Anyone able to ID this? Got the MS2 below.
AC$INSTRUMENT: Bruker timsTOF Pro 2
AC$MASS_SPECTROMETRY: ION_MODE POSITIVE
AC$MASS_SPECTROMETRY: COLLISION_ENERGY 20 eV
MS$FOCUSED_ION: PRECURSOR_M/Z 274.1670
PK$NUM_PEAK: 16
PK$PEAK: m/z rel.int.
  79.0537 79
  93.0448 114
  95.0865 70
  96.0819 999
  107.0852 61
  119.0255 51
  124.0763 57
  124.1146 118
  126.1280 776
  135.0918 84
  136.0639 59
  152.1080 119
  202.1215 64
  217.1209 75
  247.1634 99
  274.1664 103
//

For [M+H]+ the neutral molecule weighs 274.1670 - 1.0073 = 273.1597.
Entry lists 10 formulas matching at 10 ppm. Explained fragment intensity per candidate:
C11H20FN5O2 -1.4 ppm, 90%
C14H19N5O +2.8 ppm, 92%
C12H24N3O2P -3.3 ppm, 90%
C13H24ClN3O -3.9 ppm, 80%
C11H23N5OS -9.5 ppm, 86%
Fragment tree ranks C14H19N5O first (+2.8 ppm, RDBE 8).
Candidate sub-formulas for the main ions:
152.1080 C9H14NO+, loss of C5H6N4
126.1280 C8H16N+, loss of C6H4N4O
96.0819 C6H10N+, loss of C8H10N4O
95.0865 C7H11+, loss of C7H9N5O
79.0537 C6H7+, loss of C8H13N5O
Bond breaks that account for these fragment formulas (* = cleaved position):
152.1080 *C(=O)N1CCCCCC1CC
126.1280 *N1CCCCCC1CC
96.0819 *C1CCCCCN1*
95.0865 *CCCCC(*)CC
Record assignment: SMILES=CCC1CCCCCN1C(=O)c1ccc2nnnn2c1; formula=C14H19N5O
